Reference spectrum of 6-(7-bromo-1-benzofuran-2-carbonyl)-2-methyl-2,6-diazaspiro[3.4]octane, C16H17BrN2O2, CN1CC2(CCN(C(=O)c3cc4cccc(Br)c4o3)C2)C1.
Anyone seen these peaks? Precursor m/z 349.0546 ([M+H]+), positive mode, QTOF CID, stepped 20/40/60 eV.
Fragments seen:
m/z 96.0810 3.6 [C6H10N+] / 110.0970 4.0 [C7H12N+] / 166.9497 32.3 [C7H4Br+] / 222.9397 67.7 [C9H4BrO2+] / 290.0177 3.9 [C14H13BrNO+] / 306.0136 11.5 [C14H13BrNO2+] / 318.0124 3.2 [C15H13BrNO2+] / 349.0554 100.0 [C16H18BrN2O2+].
